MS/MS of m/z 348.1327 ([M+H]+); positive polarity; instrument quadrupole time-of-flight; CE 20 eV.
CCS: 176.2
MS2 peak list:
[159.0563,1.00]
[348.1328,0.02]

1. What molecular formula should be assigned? C18H16F3N3O
2. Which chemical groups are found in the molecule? amide, benzene ring, pyridine, imidazole, trifluoromethyl
3. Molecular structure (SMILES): Cc1nc(C(=O)N(C)Cc2cccc(C(F)(F)F)c2)c2ccccn12
4. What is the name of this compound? N,3-dimethyl-N-{[3-(trifluoromethyl)phenyl]methyl}imidazo[1,5-a]pyridine-1-carboxamide
